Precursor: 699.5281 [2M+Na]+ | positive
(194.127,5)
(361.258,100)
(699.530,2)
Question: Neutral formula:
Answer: C18H34N4O2
Question: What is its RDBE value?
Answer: 4
Question: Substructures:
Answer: urea, piperidine
Question: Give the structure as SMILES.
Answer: C(=O)(NC)NCC1CCCCN1C(=O)NCC1CCCCC1CC
Question: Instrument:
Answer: Bruker timsTOF Pro 2
Question: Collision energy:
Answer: 20/40/60 eV combined
Question: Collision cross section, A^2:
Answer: 270.2
